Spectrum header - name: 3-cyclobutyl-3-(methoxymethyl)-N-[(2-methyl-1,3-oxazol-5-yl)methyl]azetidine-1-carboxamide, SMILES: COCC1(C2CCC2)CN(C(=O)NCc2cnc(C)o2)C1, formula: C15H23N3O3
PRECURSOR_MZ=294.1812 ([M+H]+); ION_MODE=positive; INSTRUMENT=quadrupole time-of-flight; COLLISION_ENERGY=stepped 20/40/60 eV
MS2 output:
294.1816 1.00 / 253.1566 0.12 / 235.1451 0.23 / 211.1451 0.18 / 199.1449 0.07 / 182.1184 0.57 / 156.1390 0.64 / 139.0510 0.26 / 122.0971 0.07 / 109.0404 0.05 / 107.0864 0.15 / 105.0706 0.09 / 97.0413 0.18 / 95.0866 0.10 / 93.0706 0.07 / 91.0552 0.18 / 81.0708 0.06 / 79.0553 0.26 / 77.0396 0.16
CCS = 179.7
